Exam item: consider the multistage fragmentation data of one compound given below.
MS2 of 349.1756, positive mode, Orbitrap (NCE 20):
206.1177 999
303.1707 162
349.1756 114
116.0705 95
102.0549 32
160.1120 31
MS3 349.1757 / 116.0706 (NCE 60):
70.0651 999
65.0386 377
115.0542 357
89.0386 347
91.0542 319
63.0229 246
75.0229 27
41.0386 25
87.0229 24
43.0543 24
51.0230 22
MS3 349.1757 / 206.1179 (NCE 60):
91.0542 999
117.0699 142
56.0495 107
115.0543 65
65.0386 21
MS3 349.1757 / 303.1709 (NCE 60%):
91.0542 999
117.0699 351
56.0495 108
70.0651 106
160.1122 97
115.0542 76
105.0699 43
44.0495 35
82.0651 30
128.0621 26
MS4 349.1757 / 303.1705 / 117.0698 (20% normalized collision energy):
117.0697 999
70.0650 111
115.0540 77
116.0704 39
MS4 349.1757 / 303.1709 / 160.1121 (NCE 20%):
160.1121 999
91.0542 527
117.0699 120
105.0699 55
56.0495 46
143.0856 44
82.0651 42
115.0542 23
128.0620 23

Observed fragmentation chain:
C18H25N2O5+, minus C13H15NO3 gives C5H10NO2+
C18H25N2O5+, minus C6H9NO3 gives C12H16NO2+
C18H25N2O5+, minus CH2O2 gives C17H23N2O3+, minus C8H14N2O3 gives C9H9+
C18H25N2O5+, minus CH2O2 gives C17H23N2O3+, minus C6H9NO3 gives C11H14N+
1. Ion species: [M+H]+
2. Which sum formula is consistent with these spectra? C18H24N2O5
3. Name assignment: Enalaprilat
4. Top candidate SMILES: CC(NC(CCc1ccccc1)C(=O)O)C(=O)N1CCCC1C(=O)O
